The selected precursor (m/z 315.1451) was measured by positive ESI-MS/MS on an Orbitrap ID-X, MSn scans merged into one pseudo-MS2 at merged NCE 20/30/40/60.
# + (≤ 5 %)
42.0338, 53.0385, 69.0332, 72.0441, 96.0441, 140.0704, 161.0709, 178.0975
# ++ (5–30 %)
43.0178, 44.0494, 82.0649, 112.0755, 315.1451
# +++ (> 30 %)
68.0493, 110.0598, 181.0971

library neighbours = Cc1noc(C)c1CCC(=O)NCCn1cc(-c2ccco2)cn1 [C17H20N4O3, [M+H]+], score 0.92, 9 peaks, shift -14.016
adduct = [M+H]+
formula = C16H18N4O3
fragments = 181.0971 C9H13N2O2+, 112.0755 C6H10NO+, 110.0598 C6H8NO+, 68.0493 C4H6N+, 43.0178 C2H3O+
smiles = Cc1noc(C)c1CC(=O)NCCn1cc(-c2ccoc2)cn1
